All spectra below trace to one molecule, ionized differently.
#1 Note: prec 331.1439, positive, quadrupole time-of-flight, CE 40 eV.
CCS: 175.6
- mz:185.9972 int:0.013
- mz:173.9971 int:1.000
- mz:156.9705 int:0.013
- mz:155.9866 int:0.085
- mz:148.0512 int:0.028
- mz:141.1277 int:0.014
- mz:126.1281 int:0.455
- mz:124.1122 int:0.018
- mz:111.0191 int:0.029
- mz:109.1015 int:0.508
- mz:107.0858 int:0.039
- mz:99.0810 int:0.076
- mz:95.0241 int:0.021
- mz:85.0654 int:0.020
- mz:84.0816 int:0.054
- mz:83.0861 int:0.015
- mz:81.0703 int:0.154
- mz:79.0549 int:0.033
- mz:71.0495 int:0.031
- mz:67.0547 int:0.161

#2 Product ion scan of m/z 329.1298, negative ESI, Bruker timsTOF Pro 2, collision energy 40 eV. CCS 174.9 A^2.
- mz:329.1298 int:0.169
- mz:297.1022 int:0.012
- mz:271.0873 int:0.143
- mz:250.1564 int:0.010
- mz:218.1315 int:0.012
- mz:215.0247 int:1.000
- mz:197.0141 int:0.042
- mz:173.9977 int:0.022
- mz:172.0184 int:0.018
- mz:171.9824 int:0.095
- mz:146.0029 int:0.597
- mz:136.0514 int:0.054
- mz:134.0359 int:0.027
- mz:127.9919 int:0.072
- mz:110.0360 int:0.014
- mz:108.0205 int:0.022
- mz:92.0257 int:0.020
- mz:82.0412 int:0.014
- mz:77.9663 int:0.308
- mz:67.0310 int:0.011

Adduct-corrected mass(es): 330.1366 from 331.1439 as [M+H]+; 330.1371 from 329.1298 as [M-H]-.
formula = C13H22N4O4S
fragments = from the [M+H]+ precursor, 173.9971 C4H4N3O3S+; 126.1281 C8H16N+; 109.1015 C8H13+; 81.0703 C6H9+; 67.0547 C5H7+
smiles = CCC1(CC)C(NC(=O)c2c[nH]nc2S(N)(=O)=O)CC1OC
